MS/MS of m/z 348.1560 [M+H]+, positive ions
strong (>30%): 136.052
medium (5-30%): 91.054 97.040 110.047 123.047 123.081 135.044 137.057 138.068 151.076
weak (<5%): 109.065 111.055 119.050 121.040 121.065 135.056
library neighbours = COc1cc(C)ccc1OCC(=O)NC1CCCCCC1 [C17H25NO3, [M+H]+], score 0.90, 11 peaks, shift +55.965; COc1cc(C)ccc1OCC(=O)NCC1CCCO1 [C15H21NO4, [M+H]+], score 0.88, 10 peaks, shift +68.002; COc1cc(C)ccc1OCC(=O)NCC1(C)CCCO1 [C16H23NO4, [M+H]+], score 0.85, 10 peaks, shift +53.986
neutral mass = 347.1481
formula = C17H21N3O5
smiles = COc1cc(C)ccc1OCC(=O)NC1COCC1Oc1cn[nH]c1
name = 2-(2-methoxy-4-methylphenoxy)-N-[(3S,4S)-4-(1H-pyrazol-4-yloxy)oxolan-3-yl]acetamide
instrument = Bruker timsTOF Pro 2
collision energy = 40 eV
ccs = 177.0
